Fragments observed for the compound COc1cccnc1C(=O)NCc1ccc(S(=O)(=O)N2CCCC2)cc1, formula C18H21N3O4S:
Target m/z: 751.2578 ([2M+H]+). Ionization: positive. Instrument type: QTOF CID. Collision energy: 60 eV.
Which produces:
78.0346(6) 108.0456(19) 136.0396(70) 160.1134(100) 241.0981(5)
CCS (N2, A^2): 250.6
